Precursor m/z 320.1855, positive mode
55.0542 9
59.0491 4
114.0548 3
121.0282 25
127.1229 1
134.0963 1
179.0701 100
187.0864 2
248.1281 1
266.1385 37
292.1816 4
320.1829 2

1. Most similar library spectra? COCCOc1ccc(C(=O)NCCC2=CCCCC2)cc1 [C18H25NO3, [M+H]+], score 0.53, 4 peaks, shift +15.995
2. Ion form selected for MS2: [M+H]+
3. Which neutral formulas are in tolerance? C18H25NO4 (-0.4 ppm), C11H25N7O2S (-2.6 ppm), C15H26FNO5 (-4.0 ppm), C11H22F5N5 (-4.1 ppm), C19H21N5 (-4.6 ppm); 12 CHNOPSFCl formulas within 5 ppm
4. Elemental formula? C18H25NO4
5. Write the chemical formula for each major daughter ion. 266.1385 C14H20NO4+, 179.0701 C10H11O3+, 121.0282 C7H5O2+
6. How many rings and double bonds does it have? 7
7. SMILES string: COCCOc1ccc(C(=O)N2CCC(OCC3CC3)C2)cc1
8. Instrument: Orbitrap ID-X
9. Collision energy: NCE 30%
